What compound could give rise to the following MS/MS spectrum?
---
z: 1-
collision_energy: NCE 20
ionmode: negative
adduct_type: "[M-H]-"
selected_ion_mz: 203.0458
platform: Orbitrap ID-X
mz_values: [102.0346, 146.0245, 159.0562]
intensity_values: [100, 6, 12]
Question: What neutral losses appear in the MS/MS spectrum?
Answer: CO2 (carbon dioxide) to 159.0562
Question: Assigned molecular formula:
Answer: C10H8N2O3
Question: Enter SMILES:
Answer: c12ccccc1c(=O)n(C)nc2C(=O)O
